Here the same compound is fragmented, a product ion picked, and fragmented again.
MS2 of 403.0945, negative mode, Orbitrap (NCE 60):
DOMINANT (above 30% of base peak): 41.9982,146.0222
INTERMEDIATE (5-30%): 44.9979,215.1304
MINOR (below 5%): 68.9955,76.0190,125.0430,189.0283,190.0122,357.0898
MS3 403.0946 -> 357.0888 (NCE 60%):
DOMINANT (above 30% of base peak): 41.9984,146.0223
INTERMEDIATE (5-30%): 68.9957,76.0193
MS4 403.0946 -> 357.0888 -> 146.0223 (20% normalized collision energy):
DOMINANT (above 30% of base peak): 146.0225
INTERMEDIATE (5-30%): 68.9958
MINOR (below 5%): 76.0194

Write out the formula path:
C17H18F3N2O4S- -(CH2O2)-> C16H16F3N2O2S- -(C10H13NO2S)-> C6H3F3N-
{"adduct": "[M+HCOO]-", "formula": "C16H17F3N2O2S", "smiles": "O=C(NCCC(CCO)c1cccs1)c1ccc(C(F)(F)F)nc1"}
